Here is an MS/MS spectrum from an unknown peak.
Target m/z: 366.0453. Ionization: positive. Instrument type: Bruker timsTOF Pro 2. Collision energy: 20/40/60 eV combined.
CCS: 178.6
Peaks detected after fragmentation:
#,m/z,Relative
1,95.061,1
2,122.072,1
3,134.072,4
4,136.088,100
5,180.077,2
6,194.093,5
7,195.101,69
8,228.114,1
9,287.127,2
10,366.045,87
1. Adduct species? [M+H]+
2. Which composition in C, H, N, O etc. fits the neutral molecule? C15H16BrN3O3
3. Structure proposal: COC(=O)C1CCc2nnc(COc3ccc(Br)cc3)n2C1
